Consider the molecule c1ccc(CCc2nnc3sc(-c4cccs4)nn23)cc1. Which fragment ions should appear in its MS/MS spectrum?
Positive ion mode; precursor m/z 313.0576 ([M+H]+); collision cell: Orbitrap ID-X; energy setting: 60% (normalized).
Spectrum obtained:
- (79.029, 12)
- (91.054, 14)
- (95.990, 28)
- (105.069, 3)
- (106.065, 3)
- (114.967, 3)
- (115.054, 3)
- (123.001, 100)
- (124.008, 16)
- (126.967, 17)
- (130.065, 2)
- (132.080, 8)
- (167.981, 2)
- (222.003, 10)
